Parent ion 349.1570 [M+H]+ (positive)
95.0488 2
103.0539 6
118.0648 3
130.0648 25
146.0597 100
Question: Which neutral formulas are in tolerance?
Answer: C21H20F4 (-1.1 ppm), C15H28ClF3OS (-1.2 ppm), C16H26FO5P (-1.3 ppm), C18H24N2O3S (-3.0 ppm), C10H26ClFN6O2S (-3.8 ppm); 36 CHNOPSFCl formulas within 5 ppm
Question: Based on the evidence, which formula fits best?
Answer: C18H24N2O3S
Question: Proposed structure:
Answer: Cn1cc(S(=O)(=O)NC(=O)CCCC2CCCC2)c2ccccc21
Question: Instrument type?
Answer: Orbitrap ID-X
Question: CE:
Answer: 60% (normalized)
